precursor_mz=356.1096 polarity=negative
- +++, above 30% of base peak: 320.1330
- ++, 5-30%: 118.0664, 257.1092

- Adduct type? [M+Cl]-
- From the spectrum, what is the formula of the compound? C15H17F2N5O
- What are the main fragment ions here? 320.1330 C15H16F2N5O-; 118.0664 C8H8N-
- Index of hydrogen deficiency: 9
- SMILES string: O=C(Nc1cccc(Cc2nn[nH]n2)c1)C1CCCC(F)(F)C1
- MS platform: Orbitrap ID-X, MSn scans merged into one pseudo-MS2
- Which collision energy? stepped or merged NCE 15/20/40/60
